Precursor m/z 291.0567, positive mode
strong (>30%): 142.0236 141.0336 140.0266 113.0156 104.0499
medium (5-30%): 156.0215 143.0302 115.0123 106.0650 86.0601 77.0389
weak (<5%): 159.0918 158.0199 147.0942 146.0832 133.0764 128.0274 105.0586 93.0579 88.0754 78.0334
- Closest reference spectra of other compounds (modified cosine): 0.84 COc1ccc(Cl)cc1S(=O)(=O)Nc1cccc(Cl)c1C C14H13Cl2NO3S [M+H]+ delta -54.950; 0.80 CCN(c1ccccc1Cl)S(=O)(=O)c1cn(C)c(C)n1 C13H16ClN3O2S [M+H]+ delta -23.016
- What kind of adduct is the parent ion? [M+H]+
- Which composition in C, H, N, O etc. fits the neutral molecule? C11H15ClN2O3S
- Identify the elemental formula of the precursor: C11H16ClN2O3S+
- Main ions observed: 140.0266 C7H7ClN+; 128.0274 C6H7ClN+; 113.0156 C6H6Cl+; 106.0650 C7H8N+; 105.0586 C7H7N+; 104.0499 C7H6N+; 86.0601 C4H8NO+; 77.0389 C6H5+
- Notable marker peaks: 77.0389 = phenyl
- SMILES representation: Cc1ccc(NS(=O)(=O)N2CCOCC2)cc1Cl
- MS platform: Bruker timsTOF Pro 2
- Collision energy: 40 eV
- CCS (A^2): 159.7
